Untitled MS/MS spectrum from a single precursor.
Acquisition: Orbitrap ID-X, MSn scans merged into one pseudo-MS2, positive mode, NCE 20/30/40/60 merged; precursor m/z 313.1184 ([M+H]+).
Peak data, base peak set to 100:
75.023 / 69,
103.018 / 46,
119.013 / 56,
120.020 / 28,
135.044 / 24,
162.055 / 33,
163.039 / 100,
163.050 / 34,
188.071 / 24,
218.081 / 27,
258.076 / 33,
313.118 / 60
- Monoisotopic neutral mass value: 312.1110
- Which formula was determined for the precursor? C17H17N2O4+
- Assign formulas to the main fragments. 163.050 C8H7N2O2+; 163.039 C9H7O3+; 119.013 C7H3O2+; 103.018 C7H3O+; 75.023 C6H3+
- What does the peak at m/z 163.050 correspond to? C8H7N2O2+
- Assign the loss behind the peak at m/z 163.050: C9H10O2
- Molecular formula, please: C17H16N2O4
- how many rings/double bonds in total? 11
- functional_groups: ester; amide; methoxy; benzene ring; pyridine
- Identify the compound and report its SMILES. COC(=O)c1ccc(C(=O)N2CC(Oc3cccnc3)C2)cc1
